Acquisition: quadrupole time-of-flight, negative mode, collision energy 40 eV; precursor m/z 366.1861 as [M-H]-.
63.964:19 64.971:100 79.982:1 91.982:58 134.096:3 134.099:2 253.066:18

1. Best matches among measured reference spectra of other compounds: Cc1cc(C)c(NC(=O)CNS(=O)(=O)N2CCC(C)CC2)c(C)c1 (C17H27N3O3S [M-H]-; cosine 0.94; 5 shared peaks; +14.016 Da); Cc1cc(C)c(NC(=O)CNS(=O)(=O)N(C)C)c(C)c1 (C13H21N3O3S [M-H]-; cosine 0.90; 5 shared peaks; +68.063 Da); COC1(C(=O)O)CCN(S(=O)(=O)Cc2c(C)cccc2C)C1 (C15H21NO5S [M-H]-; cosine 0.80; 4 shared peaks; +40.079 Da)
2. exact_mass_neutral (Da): 367.1930
3. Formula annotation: C18H29N3O3S
4. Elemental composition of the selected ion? C18H28N3O3S-
5. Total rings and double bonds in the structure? 6
6. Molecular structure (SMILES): Cc1cc(C)c(NC(=O)CNS(=O)(=O)N(C)C2CCCCC2)c(C)c1
